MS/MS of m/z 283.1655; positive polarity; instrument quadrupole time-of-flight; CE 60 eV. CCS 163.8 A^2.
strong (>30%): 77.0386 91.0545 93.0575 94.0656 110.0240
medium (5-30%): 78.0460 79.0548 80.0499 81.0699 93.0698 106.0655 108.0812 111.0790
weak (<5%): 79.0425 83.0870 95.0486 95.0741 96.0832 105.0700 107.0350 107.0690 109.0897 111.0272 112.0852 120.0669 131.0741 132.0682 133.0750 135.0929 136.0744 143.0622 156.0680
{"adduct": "[M+H]+", "formula": "C14H22N2O4", "smiles": "CCOC1CC(CO)(NC(=O)c2cc(C)on2)C1(C)C"}
